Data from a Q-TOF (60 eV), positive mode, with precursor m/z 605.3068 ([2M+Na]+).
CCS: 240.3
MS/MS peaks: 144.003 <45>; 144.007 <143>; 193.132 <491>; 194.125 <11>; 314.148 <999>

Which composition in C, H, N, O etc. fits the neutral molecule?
C15H21N3O3
Product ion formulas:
314.148 C15H21N3NaO3+, 193.132 C9H18N2NaO+
SMILES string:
O=C(NCCCN1CCCCCC1=O)c1cccnc1O
